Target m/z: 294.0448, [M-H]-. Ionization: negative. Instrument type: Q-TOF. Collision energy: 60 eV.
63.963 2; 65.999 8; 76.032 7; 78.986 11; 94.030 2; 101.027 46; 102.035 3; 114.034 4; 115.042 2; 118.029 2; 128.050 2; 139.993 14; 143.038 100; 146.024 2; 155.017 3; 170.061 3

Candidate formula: C13H13NO5S
functional_groups: carboxylic acid, sulfone, benzene ring
Connectivity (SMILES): c1(S(C)(=O)=O)ccc(-c2cnc(CCC(=O)O)o2)cc1
Assigned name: 3-[5-(4-methanesulfonylphenyl)-1,3-oxazol-2-yl]propanoic acid
